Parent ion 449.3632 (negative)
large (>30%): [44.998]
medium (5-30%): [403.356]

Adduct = [M+HCOO]-
Candidate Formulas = C22H49ClN4 (+1.0 ppm), C27H48O2 (-1.1 ppm), C24H49FO3 (-3.9 ppm); 6 CHNOPSFCl formulas within 5 ppm
Formula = C27H48O2
Np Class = Polyketides / Aromatic polyketides
Groups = phenol, benzene ring, long alkyl chain
Smiles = CCCCCCCCCCCCCCCCCCCCCc1cc(O)cc(O)c1
Name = 5-henicosylbenzene-1,3-diol
Instrument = Orbitrap ID-X
Collision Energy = 60% (normalized)
